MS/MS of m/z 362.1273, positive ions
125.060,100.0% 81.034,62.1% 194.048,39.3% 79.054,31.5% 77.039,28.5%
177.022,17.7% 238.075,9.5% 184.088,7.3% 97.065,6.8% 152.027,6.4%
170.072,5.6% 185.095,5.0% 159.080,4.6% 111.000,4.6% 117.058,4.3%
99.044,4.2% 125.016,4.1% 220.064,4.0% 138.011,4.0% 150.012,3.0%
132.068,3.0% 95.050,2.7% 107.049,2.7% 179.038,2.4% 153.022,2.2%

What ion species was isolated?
[M+H]+
Determine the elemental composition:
C18H20ClN3O3
SMILES:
O=C(Nc1cc(-c2ccc(Cl)cc2)nn1CCO)C1CC2CCC1O2
Instrument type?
Bruker timsTOF Pro 2
Which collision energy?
60 eV
Collision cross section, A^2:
180.4
